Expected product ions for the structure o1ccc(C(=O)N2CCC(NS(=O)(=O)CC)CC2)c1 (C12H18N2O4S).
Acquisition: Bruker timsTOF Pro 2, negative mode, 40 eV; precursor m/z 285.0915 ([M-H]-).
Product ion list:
strong (>30%): 193.098 [C10H13N2O2-] 110.025 [C5H4NO2-] 63.964 [O2S-]
medium (5-30%): 191.086 [C7H15N2O2S-] 138.057 [C7H8NO2-] 136.039 [C7H6NO2-] 134.028 [C4H8NO2S-] 115.009 108.013 [C2H6NO2S-] 105.997 [C2H4NO2S-] 79.981 [H2NO2S-] 64.970 [HO2S-]
CCS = 167.3
